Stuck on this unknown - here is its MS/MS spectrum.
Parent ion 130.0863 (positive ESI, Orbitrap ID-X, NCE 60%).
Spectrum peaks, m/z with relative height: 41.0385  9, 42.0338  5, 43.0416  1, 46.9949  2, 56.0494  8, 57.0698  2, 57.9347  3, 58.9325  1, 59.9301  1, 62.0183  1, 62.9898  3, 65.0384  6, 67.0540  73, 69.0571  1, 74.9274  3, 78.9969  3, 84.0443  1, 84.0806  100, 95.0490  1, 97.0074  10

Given [M+H]+, one obtains M = 130.0863 - 1.0073 = 129.0790 Da.
Within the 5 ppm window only C6H11NO2 is returned (error +0.3 ppm, RDBE 2).
What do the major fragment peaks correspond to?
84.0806 C5H10N+, loss of formic acid (or H2O + CO) (CH2O2)
67.0540 C5H7+, loss of CH5NO2
65.0384 C5H5+, loss of CH7NO2
56.0494 C3H6N+, loss of C3H6O2 (methyl acetate or propionic acid)
42.0338 C2H4N+, loss of C4H8O2
41.0385 C3H5+, loss of C3H7NO2
Putative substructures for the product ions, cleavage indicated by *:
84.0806 *C1(N)CCCC1
67.0540 *C1(*)CCCC1
65.0384 *C1(*)CCCC1
Compound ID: cycloleucine; molecular formula C6H11NO2; SMILES NC1(C(=O)O)CCCC1
Metabolite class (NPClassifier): Amino acids and Peptides / Small peptides
List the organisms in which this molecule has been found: Streptomyces hydrogenans
